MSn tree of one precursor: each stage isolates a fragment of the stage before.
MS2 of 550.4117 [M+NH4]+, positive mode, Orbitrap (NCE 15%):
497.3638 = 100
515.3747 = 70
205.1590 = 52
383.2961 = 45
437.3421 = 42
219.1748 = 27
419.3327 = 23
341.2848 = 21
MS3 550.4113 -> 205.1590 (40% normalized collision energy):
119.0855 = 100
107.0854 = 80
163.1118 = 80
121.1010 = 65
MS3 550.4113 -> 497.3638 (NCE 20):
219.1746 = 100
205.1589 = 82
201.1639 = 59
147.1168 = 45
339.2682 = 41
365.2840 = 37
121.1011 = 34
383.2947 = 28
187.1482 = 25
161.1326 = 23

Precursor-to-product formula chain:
C32H56NO6+ -(C18H35NO5)-> C14H21O+
C32H56NO6+ -(H7NO2)-> C32H49O4+
{"formula": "C32H52O6", "class": "Prenol lipids / Triterpenoids", "smiles": "CC(=O)OC(C(O)CC(C)C1=C2CC(O)C3C4(C)CCC(=O)C(C)(C)C4CCC3(C)C2(C)CC1)C(C)(C)O", "name": "alisol A 24-acetate"}
